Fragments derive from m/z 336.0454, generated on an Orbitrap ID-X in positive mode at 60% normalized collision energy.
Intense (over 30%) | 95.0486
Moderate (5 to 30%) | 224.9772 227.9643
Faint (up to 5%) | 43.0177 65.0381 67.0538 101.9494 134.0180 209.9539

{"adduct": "[M+H]+", "formula": "C16H14ClNO3S", "smiles": "COc1c(C(=O)NCc2ccc(C)o2)sc2ccc(Cl)cc12"}
